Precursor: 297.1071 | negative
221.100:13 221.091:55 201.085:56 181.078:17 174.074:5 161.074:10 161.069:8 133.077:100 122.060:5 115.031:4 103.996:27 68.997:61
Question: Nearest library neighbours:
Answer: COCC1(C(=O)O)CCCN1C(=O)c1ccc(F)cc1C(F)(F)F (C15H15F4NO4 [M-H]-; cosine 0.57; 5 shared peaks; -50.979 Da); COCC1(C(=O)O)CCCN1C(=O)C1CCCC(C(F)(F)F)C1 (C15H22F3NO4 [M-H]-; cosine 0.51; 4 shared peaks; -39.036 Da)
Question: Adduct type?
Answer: [M-H]-
Question: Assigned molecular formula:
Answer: C11H17F3N2O4
Question: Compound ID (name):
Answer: 2-(methoxymethyl)-1-{[(2,2,2-trifluoroethyl)carbamoyl]methyl}pyrrolidine-2-carboxylic acid
Question: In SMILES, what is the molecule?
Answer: COCC1(C(=O)O)CCCN1CC(=O)NCC(F)(F)F
Question: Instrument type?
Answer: Bruker timsTOF Pro 2
Question: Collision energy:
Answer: 40 eV
Question: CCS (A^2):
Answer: 160.3
